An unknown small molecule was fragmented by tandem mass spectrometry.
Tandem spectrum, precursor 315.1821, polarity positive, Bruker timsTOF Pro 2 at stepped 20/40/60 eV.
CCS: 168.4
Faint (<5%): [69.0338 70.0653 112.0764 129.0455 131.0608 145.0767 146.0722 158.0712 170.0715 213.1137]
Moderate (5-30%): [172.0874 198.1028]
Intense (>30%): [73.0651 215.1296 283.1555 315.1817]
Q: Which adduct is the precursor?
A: [M+H]+
Q: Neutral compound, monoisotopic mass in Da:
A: 314.1743
Q: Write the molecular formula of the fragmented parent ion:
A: C17H23N4O2+
Q: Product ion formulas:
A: 283.1555 C16H19N4O+, 215.1296 C12H15N4+, 198.1028 C12H12N3+, 172.0874 C10H10N3+, 73.0651 C4H9O+
Q: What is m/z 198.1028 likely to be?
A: C12H12N3+
Q: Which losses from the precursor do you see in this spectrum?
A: CH4O (methanol) to 283.1555
Q: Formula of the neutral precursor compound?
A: C17H22N4O2
Q: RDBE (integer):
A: 9
Q: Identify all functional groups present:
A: amide; methoxy; aniline nitrogen; benzene ring; piperazine
Q: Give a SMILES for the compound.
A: COC(C)(C)C(=O)N1CCN(c2nncc3ccccc23)CC1
